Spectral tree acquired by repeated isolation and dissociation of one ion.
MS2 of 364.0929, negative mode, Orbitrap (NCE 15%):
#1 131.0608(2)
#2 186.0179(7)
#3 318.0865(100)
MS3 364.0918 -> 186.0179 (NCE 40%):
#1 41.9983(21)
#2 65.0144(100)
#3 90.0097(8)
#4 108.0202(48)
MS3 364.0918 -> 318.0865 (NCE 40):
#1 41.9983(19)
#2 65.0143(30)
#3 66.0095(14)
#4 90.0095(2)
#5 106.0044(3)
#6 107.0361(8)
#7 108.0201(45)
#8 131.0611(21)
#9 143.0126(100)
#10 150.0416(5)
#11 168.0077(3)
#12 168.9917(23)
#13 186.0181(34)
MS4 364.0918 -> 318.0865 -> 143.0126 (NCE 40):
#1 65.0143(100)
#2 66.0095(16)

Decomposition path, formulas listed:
C14H15ClN7O3- -(C9H10N2O2)-> C5H5ClN5O-
C14H15ClN7O3- -(CH2O2)-> C13H13ClN7O- -(C9H9N3O)-> C4H4ClN4-
{"adduct": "[M+HCOO]-", "formula": "C13H14ClN7O", "smiles": "c1ccc(CN=C(N)NC(=O)c2nc(Cl)c(N)nc2N)cc1", "name": "Benzamil"}
